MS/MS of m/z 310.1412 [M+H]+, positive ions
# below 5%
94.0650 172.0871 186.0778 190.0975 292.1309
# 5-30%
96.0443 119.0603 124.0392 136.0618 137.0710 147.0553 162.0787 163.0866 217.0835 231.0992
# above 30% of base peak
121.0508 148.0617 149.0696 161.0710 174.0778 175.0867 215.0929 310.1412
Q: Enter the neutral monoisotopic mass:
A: 309.1338
Q: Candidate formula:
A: C15H15N7O
Q: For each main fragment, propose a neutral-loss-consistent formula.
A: 175.0867 C10H11N2O+; 174.0778 C8H8N5+; 161.0710 C9H9N2O+; 149.0696 C6H7N5+; 121.0508 C5H5N4+
Q: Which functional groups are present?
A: amide, pyridine
Q: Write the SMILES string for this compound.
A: CN(C(=O)c1ccccn1)C1CN(c2ccc3nncn3n2)C1
Q: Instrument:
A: Orbitrap ID-X
Q: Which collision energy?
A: 30% (normalized)
